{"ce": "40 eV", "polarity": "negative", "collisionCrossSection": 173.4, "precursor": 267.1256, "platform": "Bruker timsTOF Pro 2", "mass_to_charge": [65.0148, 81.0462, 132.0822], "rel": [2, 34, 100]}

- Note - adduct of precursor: [M-H]-
- Which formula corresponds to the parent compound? C15H16N4O
- Resolved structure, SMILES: Cn1cc(C(=O)Nc2ccc(C(C)(C)C#N)cc2)cn1
